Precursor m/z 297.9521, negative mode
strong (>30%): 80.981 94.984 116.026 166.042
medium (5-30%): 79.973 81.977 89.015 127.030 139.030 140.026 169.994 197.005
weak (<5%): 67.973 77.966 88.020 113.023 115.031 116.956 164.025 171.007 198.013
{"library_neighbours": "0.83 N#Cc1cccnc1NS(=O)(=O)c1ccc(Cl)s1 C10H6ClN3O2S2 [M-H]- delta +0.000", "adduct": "[M-H]-", "candidate_formulas": "C8ClF2N7S (+0.4 ppm), C10H6ClN3O2S2 (+1.3 ppm), C8H2F5N3S2 (-5.5 ppm), C10H3ClFN3O3S (+8.7 ppm); 42 CHNOPSFCl formulas within 10 ppm", "formula": "C10H6ClN3O2S2", "fragments": "116.026 C6H2N3-; 89.015 C5HN2-; 80.981 C4HS-; 79.973 C4S-", "smiles": "N#Cc1ccnc(NS(=O)(=O)c2ccc(Cl)s2)c1", "instrument": "Bruker timsTOF Pro 2", "collision_energy": "60 eV", "ccs": "158.3"}
